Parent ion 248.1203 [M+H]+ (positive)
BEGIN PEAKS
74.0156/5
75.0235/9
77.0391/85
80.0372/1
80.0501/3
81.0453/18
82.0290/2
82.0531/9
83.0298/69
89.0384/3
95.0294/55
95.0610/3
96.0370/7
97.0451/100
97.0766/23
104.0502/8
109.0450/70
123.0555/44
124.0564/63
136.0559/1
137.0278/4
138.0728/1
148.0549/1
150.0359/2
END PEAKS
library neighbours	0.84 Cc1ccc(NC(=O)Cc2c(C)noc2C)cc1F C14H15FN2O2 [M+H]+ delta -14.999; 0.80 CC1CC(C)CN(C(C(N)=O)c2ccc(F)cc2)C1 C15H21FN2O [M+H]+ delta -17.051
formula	C13H14FN3O
precursor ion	C13H15FN3O+
fragments	124.0564 C7H7FN+; 123.0555 C6H7N2O+; 109.0450 C7H6F+; 97.0766 C5H9N2+; 97.0451 C6H6F+; 95.0294 C6H4F+; 81.0453 C4H5N2+; 77.0391 C6H5+
diagnostic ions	109.0450 = fluorobenzyl, 77.0391 = phenyl
groups	amide, benzene ring, pyrazole, aryl fluoride
smiles	Cc1cc(C(=O)Nc2ccc(C)c(F)c2)n(C)n1
instrument	Bruker timsTOF Pro 2
collision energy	60 eV
